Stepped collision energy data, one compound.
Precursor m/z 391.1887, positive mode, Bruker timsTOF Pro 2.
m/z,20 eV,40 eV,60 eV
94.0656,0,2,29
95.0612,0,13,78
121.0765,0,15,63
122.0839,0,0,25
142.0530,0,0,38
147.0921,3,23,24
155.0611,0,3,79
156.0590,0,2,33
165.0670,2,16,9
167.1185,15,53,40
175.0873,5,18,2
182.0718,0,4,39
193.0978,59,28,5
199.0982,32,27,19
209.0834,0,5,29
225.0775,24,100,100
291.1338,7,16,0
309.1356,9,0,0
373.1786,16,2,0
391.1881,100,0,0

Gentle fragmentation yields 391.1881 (C21H23N6O2+) as the main ion, while stronger fragmentation makes 225.0775 (C12H9N4O+) the main ion.
1. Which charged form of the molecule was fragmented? [M+H]+
2. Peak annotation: 373.1786 C21H21N6O+; 291.1338 C16H15N6+; 225.0775 C12H9N4O+; 209.0834 C12H9N4+; 199.0982 C11H11N4+; 193.0978 C10H13N2O2+; 182.0718 C11H8N3+; 175.0873 C10H11N2O+
3. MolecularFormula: C21H22N6O2
4. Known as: (2R,3R)-N-[1-(3-cyanophenyl)-5-methyl-1H-pyrazol-3-yl]-2-(1-methyl-1H-pyrazol-5-yl)oxane-3-carboxamide
5. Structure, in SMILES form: Cc1cc(NC(=O)C2CCCOC2c2ccnn2C)nn1-c1cccc(C#N)c1
